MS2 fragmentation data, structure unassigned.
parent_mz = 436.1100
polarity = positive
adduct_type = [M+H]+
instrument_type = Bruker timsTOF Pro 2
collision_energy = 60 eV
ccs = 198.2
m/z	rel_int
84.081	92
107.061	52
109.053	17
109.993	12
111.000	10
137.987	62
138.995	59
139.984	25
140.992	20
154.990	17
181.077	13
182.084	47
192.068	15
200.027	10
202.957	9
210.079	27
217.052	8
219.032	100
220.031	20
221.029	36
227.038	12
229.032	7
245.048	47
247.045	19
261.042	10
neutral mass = 435.1020
precursor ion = C20H23ClN3O4S+
fragments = 245.048 C13H10ClN2O+; 217.052 C12H10ClN2+; 202.957 C7H4ClO3S+; 138.995 C7H4ClO+; 111.000 C6H4Cl+; 84.081 C5H10N+
diagnostic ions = 84.081 = tetrahydropyridinium (piperidine type)
formula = C20H22ClN3O4S
rdbe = 11
groups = amide; sulfonamide; benzene ring; piperidine; aryl chloride
smiles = CC(=O)Nc1ccc(NC(=O)c2cc(S(=O)(=O)N3CCCCC3)ccc2Cl)cc1
